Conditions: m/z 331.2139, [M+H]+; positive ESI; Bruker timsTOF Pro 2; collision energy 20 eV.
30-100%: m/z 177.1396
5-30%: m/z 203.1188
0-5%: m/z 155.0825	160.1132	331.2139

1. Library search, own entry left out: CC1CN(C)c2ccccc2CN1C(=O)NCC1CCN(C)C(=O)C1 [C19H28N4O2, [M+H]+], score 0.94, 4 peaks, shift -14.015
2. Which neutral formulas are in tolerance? C15H27FN4O3 (-0.3 ppm), C18H26N4O2 (+3.2 ppm), C13H24F2N8 (-7.8 ppm); 19 CHNOPSFCl formulas within 10 ppm
3. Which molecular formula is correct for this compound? C18H26N4O2
4. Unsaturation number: 8
5. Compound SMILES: CC1CN(C)c2ccccc2CN1C(=O)NCCNC(=O)C1CC1
